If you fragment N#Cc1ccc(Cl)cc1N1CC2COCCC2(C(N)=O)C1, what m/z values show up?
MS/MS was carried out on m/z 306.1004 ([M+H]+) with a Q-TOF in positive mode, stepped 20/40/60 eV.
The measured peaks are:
306.1009 : 26.1 = C15H17ClN3O2+ | 261.0791 : 100.0 = C14H14ClN2O+ | 243.0690 : 4.5 = C14H12ClN2+ | 229.0542 : 10.0 = C13H10ClN2+ | 217.0529 : 5.6 = C12H10ClN2+ | 216.0484 : 8.4 | 215.0409 : 7.8 | 214.0419 : 5.7 = C13H9ClN+ | 203.0373 : 24.7 = C11H8ClN2+ | 202.0384 : 7.3 | 181.0854 : 8.8 | 180.0804 : 5.1 | 168.0687 : 10.7 = C11H8N2+ | 167.0717 : 6.9 | 165.0222 : 18.1 = C8H6ClN2+ | 163.0069 : 9.0 = C8H4ClN2+ | 97.0652 : 8.2 = C6H9O+
Collision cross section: 166.4
